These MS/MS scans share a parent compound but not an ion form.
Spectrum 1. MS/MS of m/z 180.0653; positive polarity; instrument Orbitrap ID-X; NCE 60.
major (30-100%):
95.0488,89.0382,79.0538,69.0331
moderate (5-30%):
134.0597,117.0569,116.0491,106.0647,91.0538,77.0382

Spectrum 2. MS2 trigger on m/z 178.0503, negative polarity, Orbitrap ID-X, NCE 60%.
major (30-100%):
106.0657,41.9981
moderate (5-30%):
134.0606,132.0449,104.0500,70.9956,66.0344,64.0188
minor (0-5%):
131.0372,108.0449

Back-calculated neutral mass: 179.0580 from 180.0653 as [M+H]+, 179.0576 from 178.0503 as [M-H]-.
Q: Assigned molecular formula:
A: C9H9NO3
Q: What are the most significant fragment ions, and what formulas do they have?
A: from the [M+H]+ precursor, 134.0597 C8H8NO+, 117.0569 C8H7N+, 116.0491 C8H6N+, 106.0647 C7H8N+
Q: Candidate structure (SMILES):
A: O=C(O)c1cc(C2CC2)[nH]c(=O)c1
Q: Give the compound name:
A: 6-cyclopropyl-2-oxo-1,2-dihydropyridine-4-carboxylic acid
